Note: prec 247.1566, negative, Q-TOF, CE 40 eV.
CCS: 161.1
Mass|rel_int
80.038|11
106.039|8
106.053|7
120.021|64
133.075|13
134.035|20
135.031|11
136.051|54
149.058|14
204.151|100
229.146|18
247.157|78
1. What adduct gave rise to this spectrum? [M-H]-
2. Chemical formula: C13H20N4O
3. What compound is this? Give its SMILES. NC(=O)c1cn[nH]c1C1CCCCN1CC1CC1
